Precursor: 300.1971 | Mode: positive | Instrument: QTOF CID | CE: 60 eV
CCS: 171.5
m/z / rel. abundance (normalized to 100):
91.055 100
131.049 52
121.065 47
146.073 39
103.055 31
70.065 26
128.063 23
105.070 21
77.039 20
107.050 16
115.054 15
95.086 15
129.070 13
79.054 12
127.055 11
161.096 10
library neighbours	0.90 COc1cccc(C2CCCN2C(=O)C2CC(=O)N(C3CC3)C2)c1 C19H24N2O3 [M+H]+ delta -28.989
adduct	[M+H-H2O]+
candidate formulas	C12H27N7OS (+1.9 ppm), C17H24FN5 (-3.7 ppm), C19H27NO3 (+4.1 ppm), C14H28ClN5O (+6.8 ppm), C14H27F4NO2 (+8.2 ppm); 13 CHNOPSFCl formulas within 10 ppm
formula	C19H27NO3
groups	amide; alcohol; methoxy; benzene ring; pyrrolidine
smiles	COc1ccccc1C1CCCN1C(=O)CC1(O)CCCCC1
